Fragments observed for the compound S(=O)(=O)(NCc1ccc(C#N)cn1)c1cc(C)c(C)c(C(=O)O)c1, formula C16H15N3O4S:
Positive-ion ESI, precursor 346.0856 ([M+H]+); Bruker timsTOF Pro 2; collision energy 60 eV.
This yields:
77.039 100, 91.054 89, 93.070 26, 121.065 21, 105.045 20, 149.060 19, 103.055 14, 132.057 10, 117.045 6, 90.035 5, 130.040 4, 105.071 3, 162.010 3, 118.053 3.
